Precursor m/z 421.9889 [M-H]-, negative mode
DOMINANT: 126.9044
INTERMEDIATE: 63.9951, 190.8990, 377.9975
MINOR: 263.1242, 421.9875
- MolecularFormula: C17H14INO4
- Major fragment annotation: 377.9975 C16H13INO2-, 126.9044 I-
- Enter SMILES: CC(C)c1cc2oc(=O)c(I)c(O)c2c(=O)n1-c1ccccc1
- Instrument: Orbitrap ID-X, MSn scans merged into one pseudo-MS2
- CE: NCE 20/30/40/60 merged
